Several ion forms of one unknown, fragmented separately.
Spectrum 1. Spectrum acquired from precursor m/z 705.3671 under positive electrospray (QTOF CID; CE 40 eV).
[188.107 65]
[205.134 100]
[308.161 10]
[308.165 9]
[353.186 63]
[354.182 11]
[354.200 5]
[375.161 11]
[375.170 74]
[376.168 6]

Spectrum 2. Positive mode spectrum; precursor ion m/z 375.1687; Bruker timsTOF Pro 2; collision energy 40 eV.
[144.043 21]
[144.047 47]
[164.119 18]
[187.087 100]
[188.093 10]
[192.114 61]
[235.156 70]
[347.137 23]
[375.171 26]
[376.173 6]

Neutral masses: 352.1799 from 705.3671 as [2M+H]+, 352.1795 from 375.1687 as [M+Na]+.
- Formula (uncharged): C21H24N2O3
- Identify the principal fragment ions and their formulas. from the [2M+H]+ precursor, 353.186 C21H25N2O3+; 205.134 C12H17N2O+; 188.107 C12H14NO+
- Which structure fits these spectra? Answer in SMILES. COc1ccccc1CC(=O)NCc1cccc(NC(=O)C2CCC2)c1
- Compound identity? N-(3-{[2-(2-methoxyphenyl)acetamido]methyl}phenyl)cyclobutanecarboxamide
